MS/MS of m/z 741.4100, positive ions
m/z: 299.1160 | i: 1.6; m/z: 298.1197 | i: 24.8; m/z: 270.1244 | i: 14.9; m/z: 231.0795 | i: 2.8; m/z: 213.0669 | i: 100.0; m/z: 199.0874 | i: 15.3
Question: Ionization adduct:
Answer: [2M+H]+
Question: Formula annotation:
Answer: C20H26N4O3
Question: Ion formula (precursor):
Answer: C40H53N8O6+
Question: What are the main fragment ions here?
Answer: 298.1197 C16H16N3O3+; 270.1244 C15H16N3O2+; 213.0669 C12H9N2O2+
Question: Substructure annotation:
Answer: amide; benzene ring; pyrimidine
Question: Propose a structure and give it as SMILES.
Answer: c12ccc(C(=O)N(CC)CC(=O)NC(C)(C)C)cc1nc1n(c2=O)CCC1
Question: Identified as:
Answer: N-tert-butyl-2-(N-ethyl-1-{9-oxo-1H,2H,3H,9H-pyrrolo[2,1-b]quinazolin-6-yl}formamido)acetamide
Question: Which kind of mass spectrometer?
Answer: Bruker timsTOF Pro 2
Question: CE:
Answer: 60 eV
Question: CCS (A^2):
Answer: 274.4
